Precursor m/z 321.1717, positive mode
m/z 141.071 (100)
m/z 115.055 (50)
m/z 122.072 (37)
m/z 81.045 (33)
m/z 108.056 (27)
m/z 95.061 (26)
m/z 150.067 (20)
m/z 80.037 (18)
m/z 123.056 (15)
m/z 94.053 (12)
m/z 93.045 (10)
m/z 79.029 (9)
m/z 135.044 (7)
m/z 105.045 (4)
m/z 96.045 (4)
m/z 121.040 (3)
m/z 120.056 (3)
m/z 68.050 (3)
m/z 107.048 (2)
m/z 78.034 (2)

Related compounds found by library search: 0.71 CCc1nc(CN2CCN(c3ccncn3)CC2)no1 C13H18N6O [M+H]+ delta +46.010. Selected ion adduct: [M+H]+. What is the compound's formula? C19H20N4O. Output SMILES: n1ccnc(N(C)CC(=O)N(C)Cc2ccc3ccccc3c2)c1. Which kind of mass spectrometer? Bruker timsTOF Pro 2. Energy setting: 60 eV. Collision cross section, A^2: 167.1.
